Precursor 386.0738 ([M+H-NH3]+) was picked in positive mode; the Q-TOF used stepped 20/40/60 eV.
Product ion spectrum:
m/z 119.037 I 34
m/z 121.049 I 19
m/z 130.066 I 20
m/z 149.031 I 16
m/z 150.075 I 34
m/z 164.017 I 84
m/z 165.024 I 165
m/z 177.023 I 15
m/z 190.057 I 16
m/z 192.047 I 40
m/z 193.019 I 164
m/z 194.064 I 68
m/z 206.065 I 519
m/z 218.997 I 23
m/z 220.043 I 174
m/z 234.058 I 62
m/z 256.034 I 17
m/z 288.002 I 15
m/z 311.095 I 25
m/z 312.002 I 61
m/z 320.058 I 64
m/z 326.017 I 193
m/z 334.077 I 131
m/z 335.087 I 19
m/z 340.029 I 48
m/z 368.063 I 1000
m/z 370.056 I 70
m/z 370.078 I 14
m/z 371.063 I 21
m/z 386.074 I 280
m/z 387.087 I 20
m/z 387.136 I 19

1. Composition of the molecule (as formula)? C17H18N6O2S2
2. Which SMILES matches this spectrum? CC1CCc2c(sc(NC(=O)CSc3ncnc4[nH]cnc34)c2C(N)=O)C1
